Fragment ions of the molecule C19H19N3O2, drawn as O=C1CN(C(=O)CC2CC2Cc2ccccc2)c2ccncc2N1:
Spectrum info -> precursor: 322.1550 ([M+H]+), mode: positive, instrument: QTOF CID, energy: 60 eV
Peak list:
strong (>30%): 91.055 [C7H7+] 122.072 [C6H8N3+] 150.066 [C7H8N3O+]
medium (5-30%): 93.045 [C5H5N2+] 94.053 [C5H6N2+] 95.061 [C5H7N2+] 120.056 [C6H6N3+] 132.056 [C7H6N3+]
